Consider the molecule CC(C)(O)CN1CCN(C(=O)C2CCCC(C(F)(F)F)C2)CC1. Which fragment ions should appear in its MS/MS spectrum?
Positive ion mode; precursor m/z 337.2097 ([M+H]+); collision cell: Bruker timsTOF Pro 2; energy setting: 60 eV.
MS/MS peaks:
111.061	999	C7H8F+
131.067	632	C7H9F2+
109.045	629	C7H6F+
91.054	280	C7H7+
98.097	153	C6H12N+
103.035	127	C5H5F2+
85.045	113	C5H6F+
141.139	105	C8H17N2+
